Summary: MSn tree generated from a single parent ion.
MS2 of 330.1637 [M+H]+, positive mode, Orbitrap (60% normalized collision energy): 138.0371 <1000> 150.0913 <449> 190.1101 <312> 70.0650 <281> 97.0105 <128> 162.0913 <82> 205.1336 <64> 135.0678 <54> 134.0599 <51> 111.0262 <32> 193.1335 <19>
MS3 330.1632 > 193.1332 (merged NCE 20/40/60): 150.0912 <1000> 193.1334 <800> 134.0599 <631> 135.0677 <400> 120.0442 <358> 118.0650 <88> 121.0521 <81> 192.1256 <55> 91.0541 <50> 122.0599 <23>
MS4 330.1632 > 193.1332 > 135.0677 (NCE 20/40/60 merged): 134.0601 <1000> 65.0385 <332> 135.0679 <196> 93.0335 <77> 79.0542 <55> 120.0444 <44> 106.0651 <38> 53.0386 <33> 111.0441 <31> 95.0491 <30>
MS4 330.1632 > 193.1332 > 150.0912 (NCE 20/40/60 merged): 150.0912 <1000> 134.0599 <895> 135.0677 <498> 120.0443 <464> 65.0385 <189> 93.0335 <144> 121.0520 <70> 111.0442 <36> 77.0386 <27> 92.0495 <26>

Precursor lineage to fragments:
C18H24N3OS+ -(C7H7NS)-> C11H17N2O+ -(C3H8N)-> C8H9NO+
C18H24N3OS+ -(C7H7NS)-> C11H17N2O+ -(C2H5N)-> C9H12NO+
Q: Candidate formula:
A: C18H23N3OS
Q: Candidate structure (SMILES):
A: COc1ccccc1N1CCN(Cc2nc3c(s2)CCC3)CC1
